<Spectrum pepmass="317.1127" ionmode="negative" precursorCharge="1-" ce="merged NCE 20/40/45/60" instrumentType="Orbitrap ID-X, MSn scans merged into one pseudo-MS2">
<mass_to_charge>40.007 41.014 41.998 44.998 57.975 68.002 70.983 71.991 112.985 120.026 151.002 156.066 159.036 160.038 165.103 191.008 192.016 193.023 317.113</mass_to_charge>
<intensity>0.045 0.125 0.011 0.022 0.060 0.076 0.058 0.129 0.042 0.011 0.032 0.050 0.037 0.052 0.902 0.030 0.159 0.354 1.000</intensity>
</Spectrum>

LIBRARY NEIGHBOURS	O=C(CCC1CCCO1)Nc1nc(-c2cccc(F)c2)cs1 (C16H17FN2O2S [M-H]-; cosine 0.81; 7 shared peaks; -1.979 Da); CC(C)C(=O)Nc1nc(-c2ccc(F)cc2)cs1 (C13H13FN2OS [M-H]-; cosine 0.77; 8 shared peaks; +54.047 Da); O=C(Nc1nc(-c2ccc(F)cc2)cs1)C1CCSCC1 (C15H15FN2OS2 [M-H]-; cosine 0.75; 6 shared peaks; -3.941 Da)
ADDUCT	[M-H]-
FORMULA	C17H19FN2OS
FRAGMENTS	193.023 C9H6FN2S-, 192.016 C9H5FN2S-
GROUPS	amide; benzene ring; thiazole; aryl fluoride
SMILES	O=C(CCC1CCCC1)Nc1nc(-c2ccc(F)cc2)cs1
